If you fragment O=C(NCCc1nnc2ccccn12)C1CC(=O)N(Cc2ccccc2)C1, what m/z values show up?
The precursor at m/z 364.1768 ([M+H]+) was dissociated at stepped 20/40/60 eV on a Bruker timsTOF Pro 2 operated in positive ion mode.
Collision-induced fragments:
Big peaks: 364.179 [C20H22N5O2+], 146.072 [C8H8N3+]
Mid-size peaks: 91.055 [C7H7+], 163.099 [C8H11N4+], 245.104 [C12H13N4O2+], 134.072 [C7H8N3+], 93.045 [C5H5N2+]
Small peaks: 236.119, 94.053 [C5H6N2+]
CCS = 176.8
